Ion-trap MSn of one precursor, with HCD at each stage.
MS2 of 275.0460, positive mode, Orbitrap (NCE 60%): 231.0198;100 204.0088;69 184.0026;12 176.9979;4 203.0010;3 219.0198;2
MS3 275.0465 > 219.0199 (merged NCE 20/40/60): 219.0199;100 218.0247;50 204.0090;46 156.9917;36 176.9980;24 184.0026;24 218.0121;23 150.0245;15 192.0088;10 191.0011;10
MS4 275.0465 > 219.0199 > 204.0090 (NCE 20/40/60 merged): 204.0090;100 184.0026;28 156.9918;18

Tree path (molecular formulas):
C11H10F3N2OS+ -(C3H4O)-> C8H6F3N2S+ -(HN)-> C8H5F3NS+
{"adduct": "[M+H]+", "formula": "C11H9F3N2OS", "smiles": "OC1CN(c2nc3cc(C(F)(F)F)ccc3s2)C1"}
